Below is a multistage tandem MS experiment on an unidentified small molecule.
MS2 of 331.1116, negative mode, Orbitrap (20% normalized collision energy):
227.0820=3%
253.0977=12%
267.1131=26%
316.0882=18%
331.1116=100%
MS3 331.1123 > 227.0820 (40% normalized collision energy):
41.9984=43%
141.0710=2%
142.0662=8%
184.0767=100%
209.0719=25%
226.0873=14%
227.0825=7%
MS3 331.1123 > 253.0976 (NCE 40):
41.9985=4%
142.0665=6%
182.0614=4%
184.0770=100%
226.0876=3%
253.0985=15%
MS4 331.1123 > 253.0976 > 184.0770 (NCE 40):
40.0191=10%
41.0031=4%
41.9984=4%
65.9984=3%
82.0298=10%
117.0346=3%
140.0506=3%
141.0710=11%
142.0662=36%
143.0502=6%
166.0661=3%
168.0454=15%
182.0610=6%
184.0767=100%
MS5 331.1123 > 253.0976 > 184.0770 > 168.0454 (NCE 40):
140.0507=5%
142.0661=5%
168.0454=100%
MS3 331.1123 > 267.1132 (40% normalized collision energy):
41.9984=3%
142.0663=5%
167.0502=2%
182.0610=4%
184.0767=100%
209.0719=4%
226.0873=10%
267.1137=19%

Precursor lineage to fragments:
C17H19N2O3S- -(C4H8OS)-> C13H11N2O2-
C17H19N2O3S- -(C2H6OS)-> C15H13N2O2- -(C3H3NO)-> C12H10NO- -(CH4)-> C11H6NO-
C17H19N2O3S- -(CH4OS)-> C16H15N2O2-
Q: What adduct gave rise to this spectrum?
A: [M-H]-
Q: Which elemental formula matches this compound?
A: C17H20N2O3S
Q: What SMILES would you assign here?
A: Cc1[nH]c(=O)c(C(=O)NC(C)C[S+](C)[O-])cc1-c1ccccc1
